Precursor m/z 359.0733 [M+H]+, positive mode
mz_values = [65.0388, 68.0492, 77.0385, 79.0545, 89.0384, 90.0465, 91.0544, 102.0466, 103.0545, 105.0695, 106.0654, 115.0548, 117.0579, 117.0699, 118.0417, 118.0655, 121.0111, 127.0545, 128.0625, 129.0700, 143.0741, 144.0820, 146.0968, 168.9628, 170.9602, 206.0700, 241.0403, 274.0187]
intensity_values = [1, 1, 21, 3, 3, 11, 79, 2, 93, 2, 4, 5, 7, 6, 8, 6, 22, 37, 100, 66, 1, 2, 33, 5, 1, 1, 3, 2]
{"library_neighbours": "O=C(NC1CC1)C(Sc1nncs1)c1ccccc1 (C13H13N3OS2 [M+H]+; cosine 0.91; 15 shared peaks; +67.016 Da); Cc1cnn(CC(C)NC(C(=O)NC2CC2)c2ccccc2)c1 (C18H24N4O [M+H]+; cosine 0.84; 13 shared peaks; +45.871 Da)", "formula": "C17H15ClN4OS", "groups": "amide; thioether; benzene ring; pyridine; imidazole; aryl chloride", "smiles": "c1ccccc1C(Sc1nc2ncc(Cl)cc2[nH]1)C(=O)NC1CC1", "instrument": "Bruker timsTOF Pro 2", "collision_energy": "60 eV", "ccs": "184.3"}
